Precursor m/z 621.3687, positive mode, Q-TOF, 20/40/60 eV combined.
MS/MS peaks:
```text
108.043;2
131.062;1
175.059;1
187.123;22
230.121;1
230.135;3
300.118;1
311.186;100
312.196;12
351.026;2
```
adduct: [2M+H]+
formula: C18H22N4O
fragments: 311.186 C18H23N4O+; 187.123 C12H15N2+
groups: amide, benzene ring, imidazole
smiles: C(=O)(NC(CC(C)C)c1nc2ccccc2[nH]1)c1cccn1C
